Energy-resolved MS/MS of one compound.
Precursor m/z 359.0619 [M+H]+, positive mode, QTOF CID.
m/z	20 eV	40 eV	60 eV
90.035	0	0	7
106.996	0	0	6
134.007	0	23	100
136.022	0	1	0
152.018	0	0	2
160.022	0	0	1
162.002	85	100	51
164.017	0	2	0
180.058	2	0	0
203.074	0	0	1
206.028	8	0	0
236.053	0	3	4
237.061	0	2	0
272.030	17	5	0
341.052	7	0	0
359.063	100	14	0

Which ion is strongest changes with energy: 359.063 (C18H16ClN2O2S+) at the low end, 134.007 (C7H4NS+) at the high end.
Determine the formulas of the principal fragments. 162.002 C8H4NOS+, 134.007 C7H4NS+. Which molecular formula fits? C18H15ClN2O2S. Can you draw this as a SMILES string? c1ccc(C2CN(C(=O)c3ccc4ncsc4c3)CCO2)cc1Cl.
